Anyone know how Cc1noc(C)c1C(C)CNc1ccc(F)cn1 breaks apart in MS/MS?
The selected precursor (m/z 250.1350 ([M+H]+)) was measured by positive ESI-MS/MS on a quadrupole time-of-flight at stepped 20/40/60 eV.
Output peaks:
138.0920, 999 C8H12NO+ / 96.0815, 310 C6H10N+ / 250.1357, 151 C13H17FN3O+ / 80.0505, 111 / 81.0578, 104 C5H7N+ / 95.0735, 82 C6H9N+ / 96.0252, 56 C5H3FN+ / 94.0659, 53 / 125.0516, 44 C6H6FN2+ / 153.0830, 42 C8H10FN2+ / 79.0549, 39 / 77.0396, 29
Collision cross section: 152.2
